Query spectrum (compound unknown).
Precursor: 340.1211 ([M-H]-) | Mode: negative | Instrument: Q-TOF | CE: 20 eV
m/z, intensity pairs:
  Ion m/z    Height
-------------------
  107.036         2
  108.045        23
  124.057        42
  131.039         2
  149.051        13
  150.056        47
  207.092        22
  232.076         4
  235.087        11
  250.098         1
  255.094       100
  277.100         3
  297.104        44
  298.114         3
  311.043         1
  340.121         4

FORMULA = C17H16FN5O2
SMILES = CC(=O)Nc1ccccc1OCc1nnnn1-c1cc(C)ccc1F
